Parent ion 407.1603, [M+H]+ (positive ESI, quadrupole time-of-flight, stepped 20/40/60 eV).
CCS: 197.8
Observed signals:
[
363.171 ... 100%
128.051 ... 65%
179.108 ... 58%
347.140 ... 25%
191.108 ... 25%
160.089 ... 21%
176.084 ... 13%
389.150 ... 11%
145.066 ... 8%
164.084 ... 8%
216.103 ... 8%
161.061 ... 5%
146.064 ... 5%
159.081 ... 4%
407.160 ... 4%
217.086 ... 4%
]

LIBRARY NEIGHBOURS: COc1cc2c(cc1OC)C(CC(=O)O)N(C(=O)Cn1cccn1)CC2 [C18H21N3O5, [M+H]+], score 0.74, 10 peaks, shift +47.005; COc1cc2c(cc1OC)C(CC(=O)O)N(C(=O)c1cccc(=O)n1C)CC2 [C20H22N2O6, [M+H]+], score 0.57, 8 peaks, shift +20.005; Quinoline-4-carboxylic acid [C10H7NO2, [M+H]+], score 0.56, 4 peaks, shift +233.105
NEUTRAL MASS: 406.1529
FORMULA: C23H22N2O5
FRAGMENTS: 363.171 C22H23N2O3+, 347.140 C21H19N2O3+, 191.108 C12H15O2+, 179.108 C11H15O2+, 128.051 C9H6N+
NEUTRAL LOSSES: CO2 (carbon dioxide) to 363.171; C2H4O2 (acetic acid) to 347.140
SMILES: COc1cc2c(cc1OC)C(CC(=O)O)N(C(=O)c1ccc3ccccc3n1)CC2
